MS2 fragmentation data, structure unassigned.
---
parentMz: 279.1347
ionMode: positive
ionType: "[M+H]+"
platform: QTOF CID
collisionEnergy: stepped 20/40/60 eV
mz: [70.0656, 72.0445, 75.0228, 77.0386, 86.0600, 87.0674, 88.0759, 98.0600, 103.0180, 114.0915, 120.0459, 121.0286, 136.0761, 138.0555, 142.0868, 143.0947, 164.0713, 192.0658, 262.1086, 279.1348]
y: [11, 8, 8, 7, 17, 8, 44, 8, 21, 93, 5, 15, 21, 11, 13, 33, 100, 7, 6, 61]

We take [M+H]+, so the intact neutral weighs 279.1347 - 1.0073 = 278.1274 Da.
Considering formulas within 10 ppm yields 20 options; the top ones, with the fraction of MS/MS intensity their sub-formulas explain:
C11H19FN2O5 -1.4 ppm, 55%
C14H18N2O4 +2.8 ppm, 97%
C9H19ClN6O2 +5.8 ppm, 58%
C12H15FN6O -6.2 ppm, 56%
C8H19N6O3P +6.5 ppm, 89%
Scoring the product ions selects C14H18N2O4 (mass error +2.8 ppm, RDBE 7).
Product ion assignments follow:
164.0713 C9H10NO2+, loss of C5H9NO2
143.0947 C7H13NO2+, loss of C7H6NO2
114.0915 C6H12NO+, loss of C8H7NO3
103.0180 C7H3O+, loss of C7H16N2O3
88.0759 C4H10NO+, loss of C10H9NO3
Substructures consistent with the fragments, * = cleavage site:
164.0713 *C(C)Oc1ccc(C(N)=O)cc1
143.0947 *C(C)C(=O)N1CCOCC1
103.0180 *C(=O)c1ccc(*)cc1
88.0759 *N1CCOCC1
The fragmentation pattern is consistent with CC(Oc1ccc(C(N)=O)cc1)C(=O)N1CCOCC1, formula C14H18N2O4.
